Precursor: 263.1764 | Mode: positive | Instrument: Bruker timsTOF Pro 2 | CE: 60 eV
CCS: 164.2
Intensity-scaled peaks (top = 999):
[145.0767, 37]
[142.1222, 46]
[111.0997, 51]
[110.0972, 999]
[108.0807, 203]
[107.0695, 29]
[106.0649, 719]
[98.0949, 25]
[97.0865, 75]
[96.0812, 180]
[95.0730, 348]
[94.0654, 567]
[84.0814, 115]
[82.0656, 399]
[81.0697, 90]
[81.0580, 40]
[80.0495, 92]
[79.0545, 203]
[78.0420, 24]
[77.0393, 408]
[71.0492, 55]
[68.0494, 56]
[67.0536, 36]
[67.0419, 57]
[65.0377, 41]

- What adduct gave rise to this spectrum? [M+H]+
- Uncharged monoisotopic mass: 262.1681
- Which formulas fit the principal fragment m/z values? 110.0972 C7H12N+; 106.0649 C7H8N+; 94.0654 C6H8N+
- Which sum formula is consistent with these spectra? C15H22N2O2
- Rings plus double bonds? 6
- Structure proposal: COCC1CCCN(CC(=O)Nc2ccccc2)C1
